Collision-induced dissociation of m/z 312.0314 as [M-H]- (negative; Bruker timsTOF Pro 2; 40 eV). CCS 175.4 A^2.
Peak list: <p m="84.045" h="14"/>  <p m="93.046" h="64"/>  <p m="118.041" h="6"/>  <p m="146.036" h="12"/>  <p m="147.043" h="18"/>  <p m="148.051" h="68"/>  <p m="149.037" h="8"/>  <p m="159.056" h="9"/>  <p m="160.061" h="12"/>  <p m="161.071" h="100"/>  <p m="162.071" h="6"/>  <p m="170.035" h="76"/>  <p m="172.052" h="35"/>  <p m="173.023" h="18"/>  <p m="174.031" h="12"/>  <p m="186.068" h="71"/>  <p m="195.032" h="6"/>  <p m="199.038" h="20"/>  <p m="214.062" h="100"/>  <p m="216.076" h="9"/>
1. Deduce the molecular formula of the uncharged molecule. C13H13Cl2N3O2
2. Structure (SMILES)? O=C(NCC=C(Cl)Cl)c1ccnc(NC(=O)C2CC2)c1
